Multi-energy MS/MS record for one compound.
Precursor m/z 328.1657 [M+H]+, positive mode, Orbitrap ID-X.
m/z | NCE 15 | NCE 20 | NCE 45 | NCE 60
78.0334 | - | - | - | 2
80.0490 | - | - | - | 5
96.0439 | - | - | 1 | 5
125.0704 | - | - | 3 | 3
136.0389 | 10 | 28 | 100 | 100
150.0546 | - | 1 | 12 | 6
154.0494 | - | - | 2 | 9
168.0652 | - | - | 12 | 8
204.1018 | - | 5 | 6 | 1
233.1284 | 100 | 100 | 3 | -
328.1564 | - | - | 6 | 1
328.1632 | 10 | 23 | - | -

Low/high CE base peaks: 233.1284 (C13H17N2O2+) / 136.0389 (C7H6NO2+).
Assigned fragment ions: 233.1284 C13H17N2O2+; 150.0546 C8H8NO2+; 136.0389 C7H6NO2+
Provide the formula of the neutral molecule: C18H21N3O3
Write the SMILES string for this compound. COc1ncccc1C(=O)N1CCCC(COc2ccncc2)C1
